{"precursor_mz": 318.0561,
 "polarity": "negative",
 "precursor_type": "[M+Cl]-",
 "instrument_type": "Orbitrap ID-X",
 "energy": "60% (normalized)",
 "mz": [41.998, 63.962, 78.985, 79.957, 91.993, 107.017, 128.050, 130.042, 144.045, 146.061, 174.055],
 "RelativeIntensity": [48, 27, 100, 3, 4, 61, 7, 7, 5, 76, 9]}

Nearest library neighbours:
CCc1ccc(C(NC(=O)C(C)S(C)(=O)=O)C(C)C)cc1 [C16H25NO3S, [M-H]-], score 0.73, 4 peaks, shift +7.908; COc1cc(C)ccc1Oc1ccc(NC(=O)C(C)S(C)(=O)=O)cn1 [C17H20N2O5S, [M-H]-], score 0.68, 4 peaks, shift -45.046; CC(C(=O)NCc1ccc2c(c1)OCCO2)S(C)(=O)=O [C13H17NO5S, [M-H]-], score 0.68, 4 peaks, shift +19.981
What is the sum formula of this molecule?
C13H17NO4S
Can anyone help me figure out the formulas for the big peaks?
174.055 C10H8NO2-, 146.061 C9H8NO-, 144.045 C9H6NO-, 128.050 C9H6N-, 107.017 C3H7O2S-, 78.985 CH3O2S-, 63.962 O2S-, 41.998 CNO-
Precursor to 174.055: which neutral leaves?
C3H9ClO2S
Do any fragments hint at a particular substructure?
41.998 = cyanate
Number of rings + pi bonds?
6
What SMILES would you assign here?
c1cccc2c1CC(O)C2NC(=O)C(C)S(C)(=O)=O
What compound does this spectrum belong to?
N-[(1S,2R)-2-hydroxy-2,3-dihydro-1H-inden-1-yl]-2-methanesulfonylpropanamide
